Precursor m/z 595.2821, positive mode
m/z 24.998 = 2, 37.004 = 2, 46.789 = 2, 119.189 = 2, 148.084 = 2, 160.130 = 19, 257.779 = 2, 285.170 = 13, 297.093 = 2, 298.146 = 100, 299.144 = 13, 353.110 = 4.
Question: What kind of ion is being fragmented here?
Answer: [2M+H]+
Question: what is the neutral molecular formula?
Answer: C15H20FNO4
Question: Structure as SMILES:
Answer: c1(F)cc(C(=O)N(C)C(CC(C)C)C(=O)OC)ccc1O
Question: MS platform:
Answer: Bruker timsTOF Pro 2
Question: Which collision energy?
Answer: 20 eV
Question: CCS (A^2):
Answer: 231.1
